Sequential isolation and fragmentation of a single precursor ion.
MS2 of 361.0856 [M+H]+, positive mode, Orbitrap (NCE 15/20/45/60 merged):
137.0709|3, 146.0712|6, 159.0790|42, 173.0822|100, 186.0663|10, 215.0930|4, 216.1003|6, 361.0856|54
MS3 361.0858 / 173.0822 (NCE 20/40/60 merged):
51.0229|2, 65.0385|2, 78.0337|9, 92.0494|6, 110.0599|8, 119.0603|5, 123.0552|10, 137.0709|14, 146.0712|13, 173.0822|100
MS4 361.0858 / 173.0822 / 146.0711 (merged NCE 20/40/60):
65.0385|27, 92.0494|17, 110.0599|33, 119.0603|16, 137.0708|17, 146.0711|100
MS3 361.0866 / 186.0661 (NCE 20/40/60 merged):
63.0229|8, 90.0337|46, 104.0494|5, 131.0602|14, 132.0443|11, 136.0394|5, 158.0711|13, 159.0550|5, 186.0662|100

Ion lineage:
C17H15ClFN4O2+, minus C8H6ClFO2 gives C9H9N4+, minus CHN gives C8H8N3+
C17H15ClFN4O2+, minus C7H7ClFNO gives C10H8N3O+
FORMULA	C17H14ClFN4O2
SMILES	O=C(COc1ccc(F)cc1Cl)NCc1ccc(-n2ccnc2)nc1
